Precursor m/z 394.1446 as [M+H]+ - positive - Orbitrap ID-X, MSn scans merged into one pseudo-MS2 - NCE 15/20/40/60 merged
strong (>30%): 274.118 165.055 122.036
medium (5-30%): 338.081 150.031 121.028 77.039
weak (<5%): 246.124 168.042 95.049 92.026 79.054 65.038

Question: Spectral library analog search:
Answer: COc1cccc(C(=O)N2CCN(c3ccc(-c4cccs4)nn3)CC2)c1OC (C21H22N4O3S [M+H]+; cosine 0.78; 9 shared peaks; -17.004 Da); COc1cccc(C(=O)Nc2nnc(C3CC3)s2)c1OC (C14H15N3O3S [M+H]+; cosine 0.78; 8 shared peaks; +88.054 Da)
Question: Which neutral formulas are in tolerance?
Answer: C16H20FN7O2S (-2.5 ppm), C16H26ClFN3O3P (-2.8 ppm), C18H23N3O5S (+3.8 ppm); 63 CHNOPSFCl formulas within 5 ppm
Question: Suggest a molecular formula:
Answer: C18H23N3O5S
Question: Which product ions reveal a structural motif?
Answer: 77.039 = phenyl
Question: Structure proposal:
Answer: COc1cccc(C(=O)Nc2c3c(nn2C(C)(C)C)CS(=O)(=O)C3)c1OC
